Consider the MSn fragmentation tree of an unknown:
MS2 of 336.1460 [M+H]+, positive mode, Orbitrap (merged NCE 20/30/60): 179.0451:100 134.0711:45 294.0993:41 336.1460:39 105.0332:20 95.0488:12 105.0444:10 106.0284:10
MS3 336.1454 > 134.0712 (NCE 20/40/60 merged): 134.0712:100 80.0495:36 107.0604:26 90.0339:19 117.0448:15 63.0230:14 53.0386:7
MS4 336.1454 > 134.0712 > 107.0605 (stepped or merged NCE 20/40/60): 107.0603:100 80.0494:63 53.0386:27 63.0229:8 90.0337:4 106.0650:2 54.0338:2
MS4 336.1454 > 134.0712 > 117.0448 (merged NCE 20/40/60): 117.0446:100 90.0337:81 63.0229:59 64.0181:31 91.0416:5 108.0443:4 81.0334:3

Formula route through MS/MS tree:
C18H18N5O2+ -(C11H10N2O2)-> C7H8N3+ -(CHN)-> C6H7N2+
C18H18N5O2+ -(C11H10N2O2)-> C7H8N3+ -(H3N)-> C7H5N2+
Provide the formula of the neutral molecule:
C18H17N5O2
What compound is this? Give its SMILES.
CC(C)n1ncc2ccc(NC(=O)c3cc(-c4ccco4)[nH]n3)cc21
